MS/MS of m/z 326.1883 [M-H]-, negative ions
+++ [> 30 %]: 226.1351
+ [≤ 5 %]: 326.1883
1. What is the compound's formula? C19H25N3O2
2. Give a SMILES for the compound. CC(C)(C)OC(=O)N1CCCC(c2ncc(-c3ccccc3)[nH]2)C1
3. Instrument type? Orbitrap ID-X
4. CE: NCE 45
